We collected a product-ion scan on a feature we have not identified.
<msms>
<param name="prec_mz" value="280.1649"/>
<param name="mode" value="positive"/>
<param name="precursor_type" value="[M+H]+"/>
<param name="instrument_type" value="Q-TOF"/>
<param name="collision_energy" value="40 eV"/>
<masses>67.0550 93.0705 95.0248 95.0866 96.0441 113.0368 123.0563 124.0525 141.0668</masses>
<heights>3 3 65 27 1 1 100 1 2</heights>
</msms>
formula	C14H21N3O3
smiles	C1CCC(NC(=O)c2cnn(CC)c2)C(C(=O)O)CC1
